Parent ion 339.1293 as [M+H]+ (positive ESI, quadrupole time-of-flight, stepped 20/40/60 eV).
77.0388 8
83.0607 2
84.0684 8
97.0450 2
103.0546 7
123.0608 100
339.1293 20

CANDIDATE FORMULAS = C12H20F2N4O3S (-1.2 ppm), C15H19FN4O2S (+2.2 ppm), C12H18ClF3N6 (-3.9 ppm), C9H20Cl2N10 (-8.6 ppm); 72 CHNOPSFCl formulas within 10 ppm
FORMULA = C15H19FN4O2S
PRECURSOR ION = C15H20FN4O2S+
RDBE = 8
SMILES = O=S(=O)(c1cc[nH]n1)N1CCN(Cc2ccc(F)c(C)c2)CC1
